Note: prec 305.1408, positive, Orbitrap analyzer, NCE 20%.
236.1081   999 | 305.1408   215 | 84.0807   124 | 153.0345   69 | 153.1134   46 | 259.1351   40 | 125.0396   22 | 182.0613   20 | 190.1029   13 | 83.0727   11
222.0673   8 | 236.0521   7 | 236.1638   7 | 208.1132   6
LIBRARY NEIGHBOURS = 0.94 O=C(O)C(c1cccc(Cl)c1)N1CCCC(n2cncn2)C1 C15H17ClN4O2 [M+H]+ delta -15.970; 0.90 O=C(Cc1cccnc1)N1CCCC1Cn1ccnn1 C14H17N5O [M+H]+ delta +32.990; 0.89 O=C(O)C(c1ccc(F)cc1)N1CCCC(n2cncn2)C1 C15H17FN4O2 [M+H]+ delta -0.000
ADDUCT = [M+H]+
CANDIDATE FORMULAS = C15H17FN4O2 (-0.1 ppm), C7H19ClF2N8O (-1.0 ppm), C10H18ClFN8 (+2.7 ppm); 17 CHNOPSFCl formulas within 5 ppm
FORMULA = C15H17FN4O2
NEUTRAL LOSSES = CH2O2 (formic acid (or H2O + CO)) to 259.1351
SMILES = O=C(O)C(c1ccccc1F)N1CCCC(n2cncn2)C1
